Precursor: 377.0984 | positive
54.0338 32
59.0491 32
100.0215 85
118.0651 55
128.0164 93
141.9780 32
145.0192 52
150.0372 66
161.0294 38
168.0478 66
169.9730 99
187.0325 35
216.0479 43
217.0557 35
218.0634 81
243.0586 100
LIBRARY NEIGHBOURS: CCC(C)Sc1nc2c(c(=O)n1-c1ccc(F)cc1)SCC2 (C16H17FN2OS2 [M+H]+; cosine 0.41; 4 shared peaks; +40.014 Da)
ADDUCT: [M+H]+
FORMULA: C18H20N2O3S2
FRAGMENTS: 243.0586 C13H11N2OS+, 187.0325 C10H7N2S+, 169.9730 C6H4NOS2+
SMILES: CCC(Sc1nc2c(c(=O)n1-c1ccc(C)cc1)SCC2)C(=O)OC
INSTRUMENT: Orbitrap ID-X
COLLISION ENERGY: NCE 60
